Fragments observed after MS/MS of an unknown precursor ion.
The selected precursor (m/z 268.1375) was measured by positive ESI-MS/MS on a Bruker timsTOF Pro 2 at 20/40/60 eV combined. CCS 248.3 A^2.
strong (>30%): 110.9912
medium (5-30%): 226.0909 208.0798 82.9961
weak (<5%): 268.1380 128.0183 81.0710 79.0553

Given [M+H]+, one obtains M = 268.1375 - 1.0073 = 267.1302 Da.
Accurate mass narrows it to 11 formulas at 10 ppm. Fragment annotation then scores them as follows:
C14H21NO2S +3.5 ppm, 100%
C10H21NO7 -5.9 ppm, 90%
C11H19F2NO4 +7.5 ppm, 99%
Peak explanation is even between C14H21NO2S and C11H19F2NO4. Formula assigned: C14H21NO2S (+3.5 ppm, RDBE 5).
Main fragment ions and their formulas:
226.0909 C11H16NO2S+, loss of propene (C3H6)
208.0798 C11H14NOS+, loss of C3H8O
110.9912 C5H3OS+, loss of C9H19NO
82.9961 C4H3S+, loss of C10H19NO2
Assign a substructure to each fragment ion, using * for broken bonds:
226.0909 *OC1CC(NC(=O)c2ccsc2)C1(C)C
208.0798 *C1CC(NC(=O)c2ccsc2)C1(C)C
110.9912 *C(=O)c1ccsc1
82.9961 *c1ccsc1
Solution: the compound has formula C14H21NO2S and SMILES CC(C)OC1CC(NC(=O)c2ccsc2)C1(C)C.
